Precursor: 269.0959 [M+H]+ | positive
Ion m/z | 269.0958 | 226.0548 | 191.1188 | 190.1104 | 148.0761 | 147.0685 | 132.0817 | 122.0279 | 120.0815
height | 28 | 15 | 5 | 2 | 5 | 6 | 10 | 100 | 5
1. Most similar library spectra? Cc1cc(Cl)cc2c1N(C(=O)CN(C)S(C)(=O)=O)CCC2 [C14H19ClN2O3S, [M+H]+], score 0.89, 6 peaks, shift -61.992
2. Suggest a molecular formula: C12H16N2O3S
3. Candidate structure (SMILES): CN(CC(=O)N1CCc2ccccc21)S(C)(=O)=O
4. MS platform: Bruker timsTOF Pro 2
5. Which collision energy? 20 eV
6. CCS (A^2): 156.9
